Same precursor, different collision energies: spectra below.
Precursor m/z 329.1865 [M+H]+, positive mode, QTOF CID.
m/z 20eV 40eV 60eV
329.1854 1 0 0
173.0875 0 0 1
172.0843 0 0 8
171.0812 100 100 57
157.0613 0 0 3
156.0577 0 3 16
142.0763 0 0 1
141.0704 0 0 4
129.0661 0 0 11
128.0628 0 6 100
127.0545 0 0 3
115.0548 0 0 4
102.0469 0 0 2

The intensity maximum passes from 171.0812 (C12H11O+) at low energy to 128.0628 (C10H8+) at high energy.
Question: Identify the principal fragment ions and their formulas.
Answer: 171.0812 C12H11O+, 156.0577 C11H8O+, 128.0628 C10H8+
Question: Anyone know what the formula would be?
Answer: C19H24N2O3
Question: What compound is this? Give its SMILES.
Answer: c1(CN2CCCC2(COC)C(N)=O)ccc2cc(OC)ccc2c1
Question: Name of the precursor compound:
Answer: 2-(methoxymethyl)-1-[(6-methoxynaphthalen-2-yl)methyl]pyrrolidine-2-carboxamide
